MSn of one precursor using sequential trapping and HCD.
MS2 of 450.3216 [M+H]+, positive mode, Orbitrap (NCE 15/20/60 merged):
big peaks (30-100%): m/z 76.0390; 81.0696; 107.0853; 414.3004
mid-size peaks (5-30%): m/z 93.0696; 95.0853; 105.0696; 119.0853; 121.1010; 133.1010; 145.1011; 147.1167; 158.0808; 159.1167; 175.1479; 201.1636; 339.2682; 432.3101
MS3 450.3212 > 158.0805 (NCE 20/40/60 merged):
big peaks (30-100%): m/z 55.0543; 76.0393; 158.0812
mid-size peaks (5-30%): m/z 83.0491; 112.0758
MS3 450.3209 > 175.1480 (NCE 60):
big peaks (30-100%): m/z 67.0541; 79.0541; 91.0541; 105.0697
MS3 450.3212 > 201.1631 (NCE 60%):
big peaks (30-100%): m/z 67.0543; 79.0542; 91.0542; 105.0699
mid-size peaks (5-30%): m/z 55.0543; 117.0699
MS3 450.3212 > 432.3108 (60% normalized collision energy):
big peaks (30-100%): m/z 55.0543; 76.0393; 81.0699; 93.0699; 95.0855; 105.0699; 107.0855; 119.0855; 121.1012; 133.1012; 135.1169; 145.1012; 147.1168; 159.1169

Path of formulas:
C26H44NO5+ -(C19H32O2)-> C7H12NO3+
C26H44NO5+ -(C13H25NO5)-> C13H19+
C26H44NO5+ -(C11H23NO5)-> C15H21+
C26H44NO5+ -(H2O)-> C26H42NO4+
Q: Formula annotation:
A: C26H43NO5
Q: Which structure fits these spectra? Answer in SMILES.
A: CC(CCC(=O)NCC(=O)O)C1CCC2C3C(O)CC4CC(O)CCC4(C)C3CCC12C
